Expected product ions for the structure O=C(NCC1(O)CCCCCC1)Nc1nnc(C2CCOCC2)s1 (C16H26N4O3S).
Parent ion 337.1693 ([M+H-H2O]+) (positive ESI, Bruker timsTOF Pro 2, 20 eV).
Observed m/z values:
Peak m/z	Intensity
337.167	853
229.078	280
229.071	43
212.053	218
212.043	130
212.040	82
189.074	107
186.071	1000
126.128	703
109.102	105
94.059	52
CCS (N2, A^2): 185.1
